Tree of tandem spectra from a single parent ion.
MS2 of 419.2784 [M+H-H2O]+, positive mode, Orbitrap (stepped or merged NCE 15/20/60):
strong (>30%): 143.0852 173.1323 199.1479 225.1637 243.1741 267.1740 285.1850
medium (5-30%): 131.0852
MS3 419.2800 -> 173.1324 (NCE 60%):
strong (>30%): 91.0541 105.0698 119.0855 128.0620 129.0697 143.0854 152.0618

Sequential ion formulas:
C25H39O5+ -(C12H22O5)-> C13H17+
Q: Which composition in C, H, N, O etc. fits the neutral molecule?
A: C25H40O6
Q: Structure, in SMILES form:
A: CCC(C)(C)C(=O)OC1CC(C)C=C2C=CC(C)C(CCC(O)CC(O)CC(=O)O)C21
Q: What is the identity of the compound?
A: Simvastatin acid
